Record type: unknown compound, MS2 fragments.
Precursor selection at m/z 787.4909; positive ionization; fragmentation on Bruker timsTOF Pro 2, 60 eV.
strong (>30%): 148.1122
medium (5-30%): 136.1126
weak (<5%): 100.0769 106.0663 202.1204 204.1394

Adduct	[2M+H]+
Precursor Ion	C48H63N6O4+
Fragments	148.1122 C10H14N+, 136.1126 C9H14N+, 100.0769 C5H10NO+
Formula	C24H31N3O2
Smiles	CCCNc1ccc(CNC(=O)N2CCCC3OC(c4ccccc4)CC32)cc1
